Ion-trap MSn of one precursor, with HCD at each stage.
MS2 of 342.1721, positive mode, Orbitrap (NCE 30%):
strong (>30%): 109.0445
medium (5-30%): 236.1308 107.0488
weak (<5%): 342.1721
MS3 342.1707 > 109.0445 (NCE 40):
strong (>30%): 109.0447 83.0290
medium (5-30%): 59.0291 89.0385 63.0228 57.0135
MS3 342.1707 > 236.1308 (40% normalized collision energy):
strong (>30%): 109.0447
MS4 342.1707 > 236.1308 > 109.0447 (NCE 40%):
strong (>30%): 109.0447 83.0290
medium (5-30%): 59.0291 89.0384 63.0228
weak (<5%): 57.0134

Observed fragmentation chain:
C18H21FN5O+ -(C11H15N5O)-> C7H6F+
Adduct	[M+H]+
Formula	C18H20FN5O
Smiles	CCCn1nnnc1NCc1ccccc1OCc1ccc(F)cc1
